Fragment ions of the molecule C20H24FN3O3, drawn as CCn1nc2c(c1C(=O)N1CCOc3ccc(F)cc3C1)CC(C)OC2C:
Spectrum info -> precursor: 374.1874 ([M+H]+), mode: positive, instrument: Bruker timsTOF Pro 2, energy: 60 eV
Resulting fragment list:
DOMINANT, 30-100%: 135.056; 179.082
INTERMEDIATE, 5-30%: 134.072; 178.098; 80.050; 107.061 [C6H7N2+]; 125.041 [C7H6FO+]; 123.061 [C8H8F+]; 135.092; 77.039; 97.045 [C6H6F+]; 163.087
MINOR, 0-5%: 106.041; 119.061; 151.056 [C9H8FO+]; 137.072
